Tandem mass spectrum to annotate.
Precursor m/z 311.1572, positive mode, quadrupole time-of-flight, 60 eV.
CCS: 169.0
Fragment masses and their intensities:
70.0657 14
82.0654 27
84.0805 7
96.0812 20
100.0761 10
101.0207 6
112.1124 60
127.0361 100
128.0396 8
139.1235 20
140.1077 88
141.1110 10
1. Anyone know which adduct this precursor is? [M+H]+
2. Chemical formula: C16H20F2N2O2
3. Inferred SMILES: CC(CNC(=O)Cc1cccc(F)c1F)N1CCCCC1=O
